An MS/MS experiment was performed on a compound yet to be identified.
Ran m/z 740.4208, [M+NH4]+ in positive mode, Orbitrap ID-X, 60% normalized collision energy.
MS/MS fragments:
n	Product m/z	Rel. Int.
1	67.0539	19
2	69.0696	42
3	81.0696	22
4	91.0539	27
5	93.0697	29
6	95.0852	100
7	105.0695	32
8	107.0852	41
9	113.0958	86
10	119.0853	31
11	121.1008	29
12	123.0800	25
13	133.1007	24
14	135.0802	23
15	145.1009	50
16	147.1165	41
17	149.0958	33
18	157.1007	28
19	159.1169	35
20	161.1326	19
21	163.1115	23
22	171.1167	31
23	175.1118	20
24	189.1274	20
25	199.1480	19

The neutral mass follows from [M+NH4]+ as 740.4208 - 18.0338 = 722.3870 Da.
Candidates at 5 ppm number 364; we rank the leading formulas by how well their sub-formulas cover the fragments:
C44H60Cl2O4 +0.2 ppm, 100%
C51H50N2O2 -0.4 ppm, 100%
C38H58O13 -1.1 ppm, 100%
Candidate C38H58O13 preferred (-1.1 ppm, RDBE 10); candidates such as C44H60Cl2O4 achieve the same coverage only with more heteroatom kinds.
Explained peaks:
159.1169 C12H15+, loss of C26H47NO13
147.1165 C11H15+, loss of C27H47NO13
145.1009 C11H13+, loss of C27H49NO13
113.0958 C7H13O+, loss of C31H49NO12
107.0852 C8H11+, loss of C30H51NO13
95.0852 C7H11+, loss of C31H51NO13
69.0696 C5H9+, loss of C33H53NO13; prenyl cation
Cleaved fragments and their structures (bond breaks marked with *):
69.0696 *CCC(*)(C)C
Taken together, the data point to Arvenin II (C38H58O13; CC(=O)OC(C)(C)CCC(=O)C(C)(O)C1C(O)CC2(C)C3CC=C4C(CC(OC5OC(CO)C(O)C(O)C5O)C(=O)C4(C)C)C3(C)C(=O)CC12C).
To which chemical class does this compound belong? Steroids and steroid derivatives / Steroidal glycosides
Usual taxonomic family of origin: Cucurbitaceae
